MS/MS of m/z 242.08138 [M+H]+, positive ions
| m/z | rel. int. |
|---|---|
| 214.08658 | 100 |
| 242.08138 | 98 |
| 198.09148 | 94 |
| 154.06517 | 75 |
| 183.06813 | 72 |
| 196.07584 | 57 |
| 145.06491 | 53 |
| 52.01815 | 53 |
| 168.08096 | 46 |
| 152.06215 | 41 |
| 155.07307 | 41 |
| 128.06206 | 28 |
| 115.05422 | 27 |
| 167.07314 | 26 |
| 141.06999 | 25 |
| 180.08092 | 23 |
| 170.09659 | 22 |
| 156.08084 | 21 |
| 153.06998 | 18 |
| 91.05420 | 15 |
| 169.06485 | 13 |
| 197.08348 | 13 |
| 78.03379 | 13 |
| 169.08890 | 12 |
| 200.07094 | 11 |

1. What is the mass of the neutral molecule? 241.0739
2. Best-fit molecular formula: C14H11NO3
3. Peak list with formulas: 214.08658 C13H12NO2+, 198.09148 C13H12NO+, 196.07584 C13H10NO+, 183.06813 C12H9NO+, 154.06517 C11H8N+
4. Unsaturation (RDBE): 10
5. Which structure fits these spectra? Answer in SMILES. O=C(O)c1cncc(-c2ccc3c(c2)CCO3)c1
6. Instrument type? Orbitrap ID-X
7. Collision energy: NCE 60
